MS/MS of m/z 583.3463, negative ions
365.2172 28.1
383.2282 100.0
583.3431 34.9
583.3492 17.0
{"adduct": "[M-H]-", "candidate_formulas": "C27H48N6O8 (+0.4 ppm), C33H46F2N4O3 (-0.4 ppm), C33H49ClF4N2 (+2.6 ppm); 113 CHNOPSFCl formulas within 5 ppm", "formula": "C27H48N6O8", "np_class": "Amino acids and Peptides / Oligopeptides / Cyclic peptides", "name": "dehydroxynocardamine", "smiles": "ON1CCCCCNC(=O)CCC(=O)NCCCCCNC(=O)CCC(=O)N(O)CCCCCNC(=O)CCC1=O", "reported_from": "Streptomyces lividans", "instrument": "Orbitrap ID-X", "collision_energy": "NCE 20"}
